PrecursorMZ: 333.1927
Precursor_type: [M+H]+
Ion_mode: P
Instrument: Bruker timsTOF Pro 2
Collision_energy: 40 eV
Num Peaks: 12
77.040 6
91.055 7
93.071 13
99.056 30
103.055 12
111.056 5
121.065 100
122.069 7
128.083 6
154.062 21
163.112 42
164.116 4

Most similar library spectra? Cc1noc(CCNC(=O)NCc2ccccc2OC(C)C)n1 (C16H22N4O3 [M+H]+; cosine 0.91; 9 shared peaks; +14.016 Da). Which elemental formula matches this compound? C17H24N4O3. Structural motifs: urea, benzene ring. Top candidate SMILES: Cc1noc(CCNC(=O)NC(C)c2cccc(OC(C)C)c2)n1.
